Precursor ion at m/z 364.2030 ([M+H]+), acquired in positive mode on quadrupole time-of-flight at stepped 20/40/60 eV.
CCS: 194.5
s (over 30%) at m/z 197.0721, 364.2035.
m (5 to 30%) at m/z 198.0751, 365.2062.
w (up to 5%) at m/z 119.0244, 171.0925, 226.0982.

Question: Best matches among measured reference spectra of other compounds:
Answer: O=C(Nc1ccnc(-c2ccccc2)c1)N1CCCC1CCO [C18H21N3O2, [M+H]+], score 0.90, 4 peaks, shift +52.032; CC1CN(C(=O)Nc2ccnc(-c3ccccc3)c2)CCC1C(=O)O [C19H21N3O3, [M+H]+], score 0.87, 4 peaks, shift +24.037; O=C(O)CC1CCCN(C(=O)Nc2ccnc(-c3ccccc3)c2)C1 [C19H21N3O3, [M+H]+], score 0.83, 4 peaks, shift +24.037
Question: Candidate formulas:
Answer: C9H24F3N9O3 (+0.8 ppm), C22H25N3O2 (+2.9 ppm), C15H22FN9O (+7.1 ppm); 41 CHNOPSFCl formulas within 10 ppm
Question: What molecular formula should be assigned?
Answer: C22H25N3O2
Question: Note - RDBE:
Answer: 12
Question: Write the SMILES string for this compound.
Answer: O=C(Nc1ccnc(-c2ccccc2)c1)N1CC2(CCOCC2)C1C1CC1
